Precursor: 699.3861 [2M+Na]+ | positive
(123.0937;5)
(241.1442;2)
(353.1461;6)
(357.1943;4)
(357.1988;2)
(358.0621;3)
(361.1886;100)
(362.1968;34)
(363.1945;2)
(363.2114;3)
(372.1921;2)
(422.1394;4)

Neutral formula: C21H26N2O2. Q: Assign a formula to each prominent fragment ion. 361.1886 C21H26N2NaO2+. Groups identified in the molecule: amide; benzene ring. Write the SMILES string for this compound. CCC(C)N(Cc1ccccc1)C(=O)c1ccc(CNC(C)=O)cc1. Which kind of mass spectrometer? Bruker timsTOF Pro 2. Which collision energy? 40 eV.
